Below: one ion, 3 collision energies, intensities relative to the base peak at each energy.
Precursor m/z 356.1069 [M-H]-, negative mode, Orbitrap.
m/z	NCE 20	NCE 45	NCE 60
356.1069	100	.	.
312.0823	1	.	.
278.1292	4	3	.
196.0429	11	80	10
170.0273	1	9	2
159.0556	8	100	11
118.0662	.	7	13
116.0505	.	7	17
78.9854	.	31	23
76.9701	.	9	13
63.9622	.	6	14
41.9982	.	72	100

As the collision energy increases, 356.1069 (C18H18N3O3S-) gives way to 41.9982 (CNO-) as the dominant ion.
Main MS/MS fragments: 196.0429 C9H10NO2S-; 159.0556 C9H7N2O-; 118.0662 C8H8N-; 116.0505 C8H6N-; 78.9854 CH3O2S-; 76.9701 CHO2S-; 63.9622 O2S-; 41.9982 CNO-
What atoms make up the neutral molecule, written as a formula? C18H19N3O3S
Enter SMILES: S(C)(=O)(=O)Nc1ccccc1C(C)NC(=O)c1cccc(CC#N)c1
